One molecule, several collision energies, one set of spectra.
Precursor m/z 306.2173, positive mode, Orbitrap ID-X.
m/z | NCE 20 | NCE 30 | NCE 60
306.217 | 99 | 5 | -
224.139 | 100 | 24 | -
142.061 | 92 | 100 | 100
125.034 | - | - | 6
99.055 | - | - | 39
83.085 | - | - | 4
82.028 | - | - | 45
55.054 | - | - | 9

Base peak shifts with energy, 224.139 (C11H18N3O2+) first, then 142.061 (C5H8N3O2+) at the top of the ramp.
1. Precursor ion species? [M+H]+
2. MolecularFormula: C17H27N3O2
3. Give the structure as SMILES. CNc1cc(=O)n(C2CCCCC2)c(=O)n1C1CCCCC1
